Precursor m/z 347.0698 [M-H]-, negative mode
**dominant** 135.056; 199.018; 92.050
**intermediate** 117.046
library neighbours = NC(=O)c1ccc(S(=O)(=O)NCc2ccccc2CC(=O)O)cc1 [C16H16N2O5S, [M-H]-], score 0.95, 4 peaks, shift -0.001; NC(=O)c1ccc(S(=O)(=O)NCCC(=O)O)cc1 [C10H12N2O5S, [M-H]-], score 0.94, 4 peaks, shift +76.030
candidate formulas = C16H16N2O5S (-2.6 ppm), C20H8N6O (+3.2 ppm), C17H18ClN2O2P (-6.8 ppm); 112 CHNOPSFCl formulas within 10 ppm
formula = C16H16N2O5S
smiles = NC(=O)c1ccc(S(=O)(=O)NCC(C(=O)O)c2ccccc2)cc1
name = 3-(4-carbamoylbenzenesulfonamido)-2-phenylpropanoic acid
instrument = Bruker timsTOF Pro 2
collision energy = 40 eV
ccs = 171.9
